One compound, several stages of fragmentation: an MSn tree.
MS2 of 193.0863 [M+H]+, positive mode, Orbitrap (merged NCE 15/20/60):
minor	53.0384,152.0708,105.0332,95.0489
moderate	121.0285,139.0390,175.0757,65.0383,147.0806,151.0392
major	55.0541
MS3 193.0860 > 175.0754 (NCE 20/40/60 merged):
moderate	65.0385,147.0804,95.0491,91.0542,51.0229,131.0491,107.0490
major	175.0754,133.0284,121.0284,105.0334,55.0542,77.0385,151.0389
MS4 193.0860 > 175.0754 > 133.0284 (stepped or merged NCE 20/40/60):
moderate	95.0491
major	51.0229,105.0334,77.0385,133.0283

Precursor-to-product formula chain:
C11H13O3+ -(H2O)-> C11H11O2+ -(C3H6)-> C8H5O2+
Q: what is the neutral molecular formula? C11H12O3
SMILES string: O=C(O)c1ccccc1OC1CCC1
Chemical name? 2-cyclobutoxybenzoic acid
